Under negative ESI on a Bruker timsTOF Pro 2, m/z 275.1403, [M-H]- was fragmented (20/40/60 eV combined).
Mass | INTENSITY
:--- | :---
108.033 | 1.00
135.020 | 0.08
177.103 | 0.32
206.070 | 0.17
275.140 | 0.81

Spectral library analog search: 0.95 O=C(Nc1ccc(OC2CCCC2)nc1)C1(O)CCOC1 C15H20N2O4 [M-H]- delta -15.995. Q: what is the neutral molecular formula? C15H20N2O3. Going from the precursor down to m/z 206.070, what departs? C5H9. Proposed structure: O=C(Nc1ccc(OC2CCCC2)nc1)C(O)C1CC1.
